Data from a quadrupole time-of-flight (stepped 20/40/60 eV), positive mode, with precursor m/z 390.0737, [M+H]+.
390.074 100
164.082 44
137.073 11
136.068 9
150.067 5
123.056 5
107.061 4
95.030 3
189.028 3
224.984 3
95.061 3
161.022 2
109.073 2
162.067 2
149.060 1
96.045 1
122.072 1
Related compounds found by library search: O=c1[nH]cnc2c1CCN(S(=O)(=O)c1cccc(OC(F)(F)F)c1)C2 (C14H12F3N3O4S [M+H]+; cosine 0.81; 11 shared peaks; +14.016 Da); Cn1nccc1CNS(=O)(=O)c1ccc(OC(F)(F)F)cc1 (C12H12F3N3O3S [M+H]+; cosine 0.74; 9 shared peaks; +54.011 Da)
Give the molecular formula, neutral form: C15H14F3N3O4S
Key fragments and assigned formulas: 107.061 C6H7N2+
How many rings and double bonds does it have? 9
Proposed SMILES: Cn1cnc2c(c1=O)CCN(S(=O)(=O)c1ccc(OC(F)(F)F)cc1)C2
